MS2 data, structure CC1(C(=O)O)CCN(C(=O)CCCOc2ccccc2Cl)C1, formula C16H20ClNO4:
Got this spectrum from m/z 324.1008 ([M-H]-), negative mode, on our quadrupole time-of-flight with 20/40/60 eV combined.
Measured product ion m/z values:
strong (>30%): 126.9957 [C6H4ClO-] 196.0981 [C10H14NO3-] 324.1007 [C16H19ClNO4-]
medium (5-30%): 128.0714 [C6H10NO2-]
weak (<5%): 84.0445 [C4H6NO-]
Collision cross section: 176.2
